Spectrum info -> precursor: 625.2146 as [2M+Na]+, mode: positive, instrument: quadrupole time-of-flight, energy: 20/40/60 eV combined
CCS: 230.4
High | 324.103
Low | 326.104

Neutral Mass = 301.1126
Formula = C14H17F2NO4
